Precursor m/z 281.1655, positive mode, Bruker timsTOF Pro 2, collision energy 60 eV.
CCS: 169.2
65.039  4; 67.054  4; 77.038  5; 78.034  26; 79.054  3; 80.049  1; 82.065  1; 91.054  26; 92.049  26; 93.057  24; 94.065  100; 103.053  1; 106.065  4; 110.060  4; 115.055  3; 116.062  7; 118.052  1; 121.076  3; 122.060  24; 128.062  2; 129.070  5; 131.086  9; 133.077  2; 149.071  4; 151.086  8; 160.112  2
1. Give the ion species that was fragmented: [M+H]+
2. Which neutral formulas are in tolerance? C18H20N2O (+2.4 ppm), C16H25O2P (-3.5 ppm), C12H22F2N2O3 (-5.8 ppm); 14 CHNOPSFCl formulas within 10 ppm
3. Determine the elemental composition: C18H20N2O
4. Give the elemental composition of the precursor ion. C18H21N2O+
5. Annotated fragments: 94.065 C6H8N+; 92.049 C6H6N+; 91.054 C7H7+
6. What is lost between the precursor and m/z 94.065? C12H13NO
7. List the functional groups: amide; benzene ring; pyridine
8. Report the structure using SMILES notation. c1(C(=O)N(C)C2CCCc3ccccc32)ccc(C)nc1
